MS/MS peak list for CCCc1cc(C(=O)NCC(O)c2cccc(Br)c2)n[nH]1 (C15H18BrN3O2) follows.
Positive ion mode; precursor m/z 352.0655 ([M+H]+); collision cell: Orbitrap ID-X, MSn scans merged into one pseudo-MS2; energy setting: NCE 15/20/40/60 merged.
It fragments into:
MAJOR (over 30%): [155.0815, 334.0548 [C15H17BrN3O+]]
MODERATE (5 to 30%): [67.0290 [C3H3N2+], 80.0368 [C4H4N2+], 108.0318 [C5H4N2O+], 137.0710 [C7H9N2O+]]
MINOR (up to 5%): [126.0423]
